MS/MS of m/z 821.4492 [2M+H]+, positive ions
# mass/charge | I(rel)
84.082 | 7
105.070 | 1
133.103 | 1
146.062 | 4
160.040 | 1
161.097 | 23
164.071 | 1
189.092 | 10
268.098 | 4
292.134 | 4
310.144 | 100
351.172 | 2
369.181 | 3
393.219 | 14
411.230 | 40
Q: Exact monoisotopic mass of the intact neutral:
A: 410.2206
Q: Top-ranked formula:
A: C24H30N2O4
Q: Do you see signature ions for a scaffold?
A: 84.082 = tetrahydropyridinium (piperidine type)
Q: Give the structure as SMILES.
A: c1cc(NC(=O)COc2cc(C)ccc2C(C)C)cc(C(=O)N2CCCC(O)C2)c1
Q: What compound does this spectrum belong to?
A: N-[3-(3-hydroxypiperidine-1-carbonyl)phenyl]-2-[5-methyl-2-(propan-2-yl)phenoxy]acetamide
Q: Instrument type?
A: Bruker timsTOF Pro 2
Q: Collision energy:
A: 60 eV
Q: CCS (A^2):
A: 283.2
